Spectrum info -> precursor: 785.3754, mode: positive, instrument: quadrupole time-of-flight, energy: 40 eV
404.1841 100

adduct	[2M+Na]+
formula	C23H27NO4
fragments	404.1841 C23H27NNaO4+
